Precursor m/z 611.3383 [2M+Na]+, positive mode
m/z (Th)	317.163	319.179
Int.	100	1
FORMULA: C16H23FN2O2
PRECURSOR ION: C32H46F2N4NaO4+
FRAGMENTS: 317.163 C16H23FN2NaO2+
INSTRUMENT: Bruker timsTOF Pro 2
COLLISION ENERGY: 20/40/60 eV combined
CCS: 249.6
